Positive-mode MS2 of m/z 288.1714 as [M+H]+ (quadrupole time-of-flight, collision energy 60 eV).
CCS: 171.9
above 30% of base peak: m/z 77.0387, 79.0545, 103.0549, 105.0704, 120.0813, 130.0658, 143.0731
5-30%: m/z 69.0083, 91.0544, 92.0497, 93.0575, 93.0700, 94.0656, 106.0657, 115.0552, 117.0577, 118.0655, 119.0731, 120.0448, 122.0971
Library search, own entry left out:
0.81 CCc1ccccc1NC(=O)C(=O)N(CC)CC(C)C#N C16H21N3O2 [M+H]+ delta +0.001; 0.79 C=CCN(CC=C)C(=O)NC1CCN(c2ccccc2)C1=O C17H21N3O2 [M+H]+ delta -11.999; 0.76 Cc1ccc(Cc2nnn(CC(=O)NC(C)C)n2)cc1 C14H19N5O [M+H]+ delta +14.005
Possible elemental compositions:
C8H23ClFN7O (+1.6 ppm), C16H21N3O2 (+2.6 ppm), C14H26NO3P (-3.2 ppm), C13H25N3O2S (-9.1 ppm); 14 CHNOPSFCl formulas within 10 ppm
Elemental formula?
C16H21N3O2
Product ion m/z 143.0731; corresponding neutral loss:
C6H13N2O2
Informative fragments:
77.0387 = phenyl
Functional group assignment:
amide, benzene ring
Structure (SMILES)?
CCc1ccccc1NC(=O)CCc1nc(C(C)C)no1
What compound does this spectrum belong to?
N-(2-ethylphenyl)-3-[3-(propan-2-yl)-1,2,4-oxadiazol-5-yl]propanamide
